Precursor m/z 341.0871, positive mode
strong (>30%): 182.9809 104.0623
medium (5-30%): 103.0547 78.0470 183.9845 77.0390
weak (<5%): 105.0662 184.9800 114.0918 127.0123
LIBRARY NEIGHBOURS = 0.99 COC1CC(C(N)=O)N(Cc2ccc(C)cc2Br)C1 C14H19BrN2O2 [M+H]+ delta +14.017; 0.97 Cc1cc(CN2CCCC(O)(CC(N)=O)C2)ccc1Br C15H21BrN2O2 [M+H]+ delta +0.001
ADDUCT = [M+H]+
FORMULA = C15H21BrN2O2
DIAGNOSTIC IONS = 77.0390 = phenyl
SMILES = COCC1(C(N)=O)CCCN1Cc1ccc(C)cc1Br
INSTRUMENT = Bruker timsTOF Pro 2
COLLISION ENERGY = 60 eV
